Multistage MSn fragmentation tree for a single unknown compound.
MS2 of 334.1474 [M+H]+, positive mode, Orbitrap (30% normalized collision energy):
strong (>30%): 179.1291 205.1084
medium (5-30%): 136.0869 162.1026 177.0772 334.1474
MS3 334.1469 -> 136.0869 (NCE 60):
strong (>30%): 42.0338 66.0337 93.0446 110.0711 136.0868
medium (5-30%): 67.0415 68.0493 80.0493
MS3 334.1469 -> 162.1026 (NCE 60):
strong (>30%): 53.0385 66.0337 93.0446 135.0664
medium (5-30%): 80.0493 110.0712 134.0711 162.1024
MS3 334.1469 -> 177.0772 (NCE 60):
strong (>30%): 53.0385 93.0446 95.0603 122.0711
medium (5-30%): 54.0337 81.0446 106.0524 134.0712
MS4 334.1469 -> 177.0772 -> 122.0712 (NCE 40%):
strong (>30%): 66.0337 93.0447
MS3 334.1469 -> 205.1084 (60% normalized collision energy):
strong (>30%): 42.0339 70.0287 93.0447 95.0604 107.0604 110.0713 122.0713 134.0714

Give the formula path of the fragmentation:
C16H18F2N5O+ -(C9H8F2N2O)-> C7H10N3+
C16H18F2N5O+ -(C7H6F2N2O)-> C9H12N3+
C16H18F2N5O+ -(C8H9F2N)-> C8H9N4O+ -(C2HNO)-> C6H8N3+
C16H18F2N5O+ -(C6H5F2N)-> C10H13N4O+
1. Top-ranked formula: C16H17F2N5O
2. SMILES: Cc1ccc(N2CCN(C(=O)Nc3cc(F)cc(F)c3)CC2)nn1
3. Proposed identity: N-(3,5-difluorophenyl)-4-(6-methylpyridazin-3-yl)piperazine-1-carboxamide
